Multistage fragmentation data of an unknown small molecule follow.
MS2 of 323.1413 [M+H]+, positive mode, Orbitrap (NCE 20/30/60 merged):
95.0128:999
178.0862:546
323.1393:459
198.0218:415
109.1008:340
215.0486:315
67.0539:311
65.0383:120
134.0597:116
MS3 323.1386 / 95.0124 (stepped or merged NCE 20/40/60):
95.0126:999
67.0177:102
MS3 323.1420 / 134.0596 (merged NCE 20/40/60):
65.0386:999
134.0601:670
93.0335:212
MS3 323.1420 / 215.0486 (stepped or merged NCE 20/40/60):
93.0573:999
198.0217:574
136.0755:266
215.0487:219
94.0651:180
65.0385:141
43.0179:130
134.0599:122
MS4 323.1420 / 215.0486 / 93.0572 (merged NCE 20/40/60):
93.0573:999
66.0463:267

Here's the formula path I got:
C16H23N2O3S+, minus C8H15NO2S gives C8H8NO+
C16H23N2O3S+, minus C8H12 gives C8H11N2O3S+, minus C2H4NO3S gives C6H7N+
Question: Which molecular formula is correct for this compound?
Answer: C16H22N2O3S
Question: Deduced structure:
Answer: CC(=O)Nc1ccc(S(=O)(=O)NCC2CC3CCC2C3)cc1
